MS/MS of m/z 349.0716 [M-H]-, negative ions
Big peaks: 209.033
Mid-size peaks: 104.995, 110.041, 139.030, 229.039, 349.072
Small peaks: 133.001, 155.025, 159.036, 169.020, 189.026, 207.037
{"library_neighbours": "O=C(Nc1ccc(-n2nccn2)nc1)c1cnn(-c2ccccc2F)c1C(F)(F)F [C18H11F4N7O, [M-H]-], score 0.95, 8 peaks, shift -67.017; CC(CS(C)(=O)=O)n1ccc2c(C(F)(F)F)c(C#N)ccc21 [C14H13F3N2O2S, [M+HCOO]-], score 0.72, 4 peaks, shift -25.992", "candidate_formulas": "C16H10F4N4O (-0.6 ppm), C14H15N4O5P (+2.5 ppm), C21H18OS2 (-2.9 ppm), C17H6N10 (+3.4 ppm), C17H15FO7 (-3.7 ppm); 62 CHNOPSFCl formulas within 5 ppm", "formula": "C16H10F4N4O", "precursor_ion": "C16H9F4N4O-", "fragments": "229.039 C10H5F4N2-, 209.033 C10H4F3N2-, 189.026 C10H3F2N2-, 139.030 C9H3N2-", "name": "1-(2-fluorophenyl)-N-(pyridin-4-yl)-5-(trifluoromethyl)-1H-pyrazole-4-carboxamide", "smiles": "O=C(Nc1ccncc1)c1cnn(-c2ccccc2F)c1C(F)(F)F", "instrument": "Orbitrap ID-X", "collision_energy": "merged NCE 20/30/60"}
